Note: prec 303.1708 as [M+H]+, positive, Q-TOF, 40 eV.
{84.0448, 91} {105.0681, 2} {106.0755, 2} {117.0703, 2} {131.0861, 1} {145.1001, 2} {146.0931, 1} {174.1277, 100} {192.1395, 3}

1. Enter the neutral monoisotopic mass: 302.1630
2. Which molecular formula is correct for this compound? C17H22N2O3
3. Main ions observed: 174.1277 C12H16N+; 84.0448 C4H6NO+
4. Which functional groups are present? amide, lactam, alcohol, benzene ring, piperidine
5. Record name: 5-{4-[2-(hydroxymethyl)phenyl]piperidine-1-carbonyl}pyrrolidin-2-one
6. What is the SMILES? O=C1CCC(C(=O)N2CCC(c3ccccc3CO)CC2)N1
